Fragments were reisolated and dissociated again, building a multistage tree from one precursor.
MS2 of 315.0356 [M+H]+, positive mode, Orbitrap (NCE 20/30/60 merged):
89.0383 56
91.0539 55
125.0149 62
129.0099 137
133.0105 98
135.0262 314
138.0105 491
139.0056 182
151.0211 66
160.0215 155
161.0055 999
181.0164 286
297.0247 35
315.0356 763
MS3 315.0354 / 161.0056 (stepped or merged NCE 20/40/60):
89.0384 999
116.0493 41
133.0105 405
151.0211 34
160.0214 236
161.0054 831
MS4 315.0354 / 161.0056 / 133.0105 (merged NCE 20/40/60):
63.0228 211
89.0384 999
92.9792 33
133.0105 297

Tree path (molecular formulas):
C16H12ClN2OS+, minus C7H7ClN2 gives C9H5OS+, minus CO gives C8H5S+
formula	C16H11ClN2OS
smiles	O=C(NN=Cc1cccc(Cl)c1)c1csc2ccccc12
